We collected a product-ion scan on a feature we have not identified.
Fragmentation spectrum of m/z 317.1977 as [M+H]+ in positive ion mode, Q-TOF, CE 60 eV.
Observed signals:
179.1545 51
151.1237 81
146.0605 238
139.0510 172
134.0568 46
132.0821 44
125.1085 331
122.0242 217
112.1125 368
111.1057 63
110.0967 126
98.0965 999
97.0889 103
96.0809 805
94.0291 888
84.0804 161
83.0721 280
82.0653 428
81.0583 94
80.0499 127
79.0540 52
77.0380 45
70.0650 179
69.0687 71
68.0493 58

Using [M+H]+, the arithmetic 317.1977 - 1.0073 gives 316.1904 Da for M.
Mass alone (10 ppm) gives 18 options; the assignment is C17H24N4O2, error +1.6 ppm, RDBE 8.
Fragment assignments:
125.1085 C7H13N2+, loss of C10H12N2O2
112.1125 C7H14N+, loss of C10H11N3O2
98.0965 C6H12N+, loss of C11H13N3O2
96.0809 C6H10N+, loss of C11H15N3O2
94.0291 C5H4NO+, loss of C12H21N3O
83.0721 C5H9N+, loss of C12H16N3O2
82.0653 C5H8N+, loss of C12H17N3O2
Substructure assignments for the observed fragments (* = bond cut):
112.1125 *CCN1CCC(*)CC1
98.0965 *CCC(C)(C)C#N
96.0809 *CCC(C)(C)C#N
94.0291 *Oc1ccnc(*)c1
The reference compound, CC(C)(C#N)CCN1CCC(Oc2ccnc(C(N)=O)c2)CC1, has the formula C17H24N4O2.
